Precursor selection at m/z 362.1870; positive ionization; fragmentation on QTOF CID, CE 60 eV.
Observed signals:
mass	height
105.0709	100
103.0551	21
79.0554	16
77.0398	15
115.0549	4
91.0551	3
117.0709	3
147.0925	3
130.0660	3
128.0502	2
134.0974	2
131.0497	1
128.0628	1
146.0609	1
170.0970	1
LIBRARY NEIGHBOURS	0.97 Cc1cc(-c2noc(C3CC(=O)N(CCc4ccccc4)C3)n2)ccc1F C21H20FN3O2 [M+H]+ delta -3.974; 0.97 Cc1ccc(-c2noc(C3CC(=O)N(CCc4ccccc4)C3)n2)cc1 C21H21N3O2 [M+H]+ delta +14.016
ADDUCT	[M+H]+
FORMULA	C22H23N3O2
PRECURSOR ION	C22H24N3O2+
SMILES	CCc1ccc(-c2noc(C3CC(=O)N(CCc4ccccc4)C3)n2)cc1
